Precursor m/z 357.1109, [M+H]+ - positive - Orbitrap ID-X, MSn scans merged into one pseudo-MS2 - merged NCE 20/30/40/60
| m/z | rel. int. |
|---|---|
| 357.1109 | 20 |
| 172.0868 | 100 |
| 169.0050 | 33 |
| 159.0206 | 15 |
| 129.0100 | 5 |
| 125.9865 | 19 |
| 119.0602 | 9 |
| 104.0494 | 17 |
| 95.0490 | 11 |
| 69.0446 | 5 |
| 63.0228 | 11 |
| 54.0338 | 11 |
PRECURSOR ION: C18H18ClN4O2+
FRAGMENTS: 172.0868 C10H10N3+; 169.0050 C8H6ClO2+; 125.9865 C6H3ClO+; 104.0494 C7H6N+; 54.0338 C3H4N+
FORMULA: C18H17ClN4O2
SMILES: O(C)c1cc(Cl)cc(C(=O)NCCc2nc(-c3ccccc3)n[nH]2)c1
